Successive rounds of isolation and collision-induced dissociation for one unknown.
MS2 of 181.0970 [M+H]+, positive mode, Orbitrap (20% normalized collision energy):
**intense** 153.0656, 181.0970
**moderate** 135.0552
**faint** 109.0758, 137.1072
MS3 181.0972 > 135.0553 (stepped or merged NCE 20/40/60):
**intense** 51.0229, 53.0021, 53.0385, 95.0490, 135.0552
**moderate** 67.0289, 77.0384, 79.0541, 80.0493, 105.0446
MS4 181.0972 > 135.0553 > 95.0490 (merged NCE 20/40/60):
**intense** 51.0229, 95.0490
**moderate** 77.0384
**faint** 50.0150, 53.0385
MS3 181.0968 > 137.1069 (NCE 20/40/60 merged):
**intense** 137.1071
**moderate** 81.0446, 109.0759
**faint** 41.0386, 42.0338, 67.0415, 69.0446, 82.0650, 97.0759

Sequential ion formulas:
C9H13N2O2+ -(C2H6O)-> C7H7N2O+ -(CN2)-> C6H7O+
C9H13N2O2+ -(CO2)-> C8H13N2+
Question: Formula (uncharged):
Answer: C9H12N2O2
Question: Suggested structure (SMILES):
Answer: CCn1nc(C2CC2)cc1C(=O)O
